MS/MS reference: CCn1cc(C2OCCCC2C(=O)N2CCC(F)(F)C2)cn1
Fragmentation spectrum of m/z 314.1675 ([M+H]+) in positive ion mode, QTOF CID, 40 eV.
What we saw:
# M/Z,rel_int
134.0417,1.00
109.0764,0.23
114.0352,0.22
214.1155,0.16
86.0401,0.12
94.0288,0.10
314.1679,0.09
135.0924,0.08
161.1080,0.06
179.0822,0.06
81.0449,0.05
186.0842,0.04
